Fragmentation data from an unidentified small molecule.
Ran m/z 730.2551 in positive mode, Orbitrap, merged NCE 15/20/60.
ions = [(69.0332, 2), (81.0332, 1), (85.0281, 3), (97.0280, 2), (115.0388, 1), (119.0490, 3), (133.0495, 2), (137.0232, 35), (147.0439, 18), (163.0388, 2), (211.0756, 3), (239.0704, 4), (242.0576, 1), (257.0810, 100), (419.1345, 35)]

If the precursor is [M+NH4]+, then M = 730.2551 - 18.0338 = 712.2213 Da.
Candidates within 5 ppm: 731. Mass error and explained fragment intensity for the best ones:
C26H33FN10O13 0.0 ppm, 100%
C38H37F4O7P 0.0 ppm, 100%
C32H40O18 -0.3 ppm, 100%
Rather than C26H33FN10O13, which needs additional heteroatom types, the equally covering C32H40O18 is selected (-0.3 ppm, RDBE 13).
Product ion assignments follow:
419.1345 C21H23O9+, loss of C11H21NO9
257.0810 C15H13O4+, loss of C17H31NO14
239.0704 C15H11O3+, loss of C17H33NO15
211.0756 C14H11O2+, loss of C18H33NO16
147.0439 C9H7O2+, loss of C23H37NO16
137.0232 C7H5O3+, loss of C25H39NO15
Top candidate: Glucoquiritin apioside, C32H40O18, SMILES c1cc(OC2OC(CO)C(O)C(O)C2O)cc2c1C(=O)CC(c1ccc(OC3OC(CO)C(O)C(O)C3OC3OCC(O)(CO)C3O)cc1)O2
Can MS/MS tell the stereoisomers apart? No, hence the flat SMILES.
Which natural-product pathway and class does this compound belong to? Shikimates and Phenylpropanoids > Flavonoids
From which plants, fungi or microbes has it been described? Glycyrrhiza uralensis, Glycyrrhiza inflata
